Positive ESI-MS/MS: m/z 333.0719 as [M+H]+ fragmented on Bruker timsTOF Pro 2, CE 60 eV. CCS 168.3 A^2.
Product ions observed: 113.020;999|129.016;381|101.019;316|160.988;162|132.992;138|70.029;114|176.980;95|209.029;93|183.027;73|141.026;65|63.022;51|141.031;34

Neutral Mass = 332.0642
Precursor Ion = C13H15F2N2O4S+
Formula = C13H14F2N2O4S
Rdbe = 7
Smiles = CC(C)N1C(=O)CC(NS(=O)(=O)c2ccc(F)cc2F)C1=O
